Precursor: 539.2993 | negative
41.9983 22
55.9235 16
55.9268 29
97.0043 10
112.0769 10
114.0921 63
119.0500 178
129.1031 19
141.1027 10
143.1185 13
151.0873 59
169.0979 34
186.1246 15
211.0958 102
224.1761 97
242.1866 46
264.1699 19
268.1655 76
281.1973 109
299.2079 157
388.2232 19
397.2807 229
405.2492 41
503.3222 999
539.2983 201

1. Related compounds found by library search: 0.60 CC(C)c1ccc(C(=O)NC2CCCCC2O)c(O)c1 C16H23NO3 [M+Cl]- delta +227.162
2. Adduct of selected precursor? [M+Cl]-
3. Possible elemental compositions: C25H46F2N4O2S (-2.1 ppm), C27H44N4O5 (-2.5 ppm), C30H46ClFN2O (+3.2 ppm), C28H48N4S2 (-4.2 ppm), C20H41F5N8O (-4.9 ppm); 48 CHNOPSFCl formulas within 5 ppm
4. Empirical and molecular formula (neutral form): C27H44N4O5
5. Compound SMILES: CCCCCC(=O)NC(Cc1ccc(O)cc1)C(=O)NC(C(=O)NCCCCCC(N)=O)C(C)CC
6. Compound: dihexa
7. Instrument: Orbitrap ID-X, MSn scans merged into one pseudo-MS2
8. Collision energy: merged NCE 20/30/40/60
